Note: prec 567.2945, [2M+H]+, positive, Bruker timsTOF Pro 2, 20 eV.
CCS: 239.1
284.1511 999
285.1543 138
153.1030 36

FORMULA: C15H17N5O
SMILES: N(CC1CCCOC1c1cn[nH]c1)c1cccnc1C#N
